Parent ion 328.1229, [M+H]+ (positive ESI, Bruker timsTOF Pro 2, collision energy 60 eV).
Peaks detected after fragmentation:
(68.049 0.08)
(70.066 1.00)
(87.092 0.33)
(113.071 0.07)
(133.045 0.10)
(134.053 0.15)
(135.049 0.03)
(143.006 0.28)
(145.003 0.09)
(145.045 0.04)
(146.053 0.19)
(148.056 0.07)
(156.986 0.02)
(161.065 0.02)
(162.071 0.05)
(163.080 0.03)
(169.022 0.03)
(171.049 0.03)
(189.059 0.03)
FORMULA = C15H19ClFN3O2
SMILES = c1(Cl)ccc(C2OCCC2NC(=O)NC2CCNC2)cc1F
